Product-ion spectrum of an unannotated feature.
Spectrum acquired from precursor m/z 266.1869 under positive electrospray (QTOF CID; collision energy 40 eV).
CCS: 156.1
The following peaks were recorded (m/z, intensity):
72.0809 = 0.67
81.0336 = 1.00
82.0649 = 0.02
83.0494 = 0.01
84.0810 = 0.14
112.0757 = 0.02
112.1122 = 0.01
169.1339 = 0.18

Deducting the [M+H]+ adduct from the precursor gives 266.1869 - 1.0073 = 265.1796 Da.
Formula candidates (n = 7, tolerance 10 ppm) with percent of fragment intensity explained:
C7H23N9S -0.3 ppm, 51%
C14H23N3O2 +2.2 ppm, 100%
C7H20FN9O +8.1 ppm, 51%
The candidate C14H23N3O2 wins on explained fragment intensity; error +2.2 ppm, RDBE 5.
Formulas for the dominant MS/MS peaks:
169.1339 C9H17N2O+, loss of C5H7NO
84.0810 C5H10N+, loss of C9H14N2O2
81.0336 C5H5O+, loss of C9H19N3O
72.0809 C4H10N+, loss of C10H14N2O2
Fragment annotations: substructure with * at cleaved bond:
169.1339 *C(=O)N1CCC(CN(C)CC)C1
81.0336 *Cc1ccco1
72.0809 *CN(C)CC
The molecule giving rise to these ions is CCN(C)CC1CCN(C(=O)NCc2ccco2)C1 (C14H23N3O2).
Heads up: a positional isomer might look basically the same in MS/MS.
